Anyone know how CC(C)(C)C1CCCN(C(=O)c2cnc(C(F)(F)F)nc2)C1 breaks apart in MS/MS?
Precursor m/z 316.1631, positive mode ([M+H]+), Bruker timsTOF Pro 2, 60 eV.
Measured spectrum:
above 30% of base peak: 175.013 / 120.006 / 147.018 | 5-30%: 125.016 / 68.995 | below 5%: 165.027
